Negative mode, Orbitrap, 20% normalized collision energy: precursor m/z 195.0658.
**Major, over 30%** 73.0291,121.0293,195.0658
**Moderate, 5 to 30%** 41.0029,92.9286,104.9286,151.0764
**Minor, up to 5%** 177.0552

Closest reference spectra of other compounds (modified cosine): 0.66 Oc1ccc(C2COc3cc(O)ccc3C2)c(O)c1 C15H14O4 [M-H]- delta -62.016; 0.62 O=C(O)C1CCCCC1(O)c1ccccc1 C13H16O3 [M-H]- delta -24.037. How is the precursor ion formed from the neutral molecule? [M+HCOO]-. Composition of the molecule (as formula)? C9H10O2. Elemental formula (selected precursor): C10H11O4-. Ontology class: Benzenoids > Phenols > Benzenediols. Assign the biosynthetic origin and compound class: Shikimates and Phenylpropanoids > Phenylpropanoids (C6-C3). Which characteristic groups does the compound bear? phenol, benzene ring. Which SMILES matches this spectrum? C=CCc1ccc(O)c(O)c1. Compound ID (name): 4-Allylpyrocatechol. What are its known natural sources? Piper betle, Dracaena draco, Dracaena cambodiana, among others.
